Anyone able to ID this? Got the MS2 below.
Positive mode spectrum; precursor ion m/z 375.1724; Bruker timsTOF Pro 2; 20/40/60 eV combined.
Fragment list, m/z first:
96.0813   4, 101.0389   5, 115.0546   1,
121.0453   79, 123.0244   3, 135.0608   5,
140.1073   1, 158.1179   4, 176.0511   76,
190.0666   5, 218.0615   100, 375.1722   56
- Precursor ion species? [M+H]+
- From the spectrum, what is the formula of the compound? C20H23FN2O4
- Give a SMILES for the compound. O=C(O)CCC1CCCN(C(=O)CCc2ncc(-c3ccc(F)cc3)o2)C1
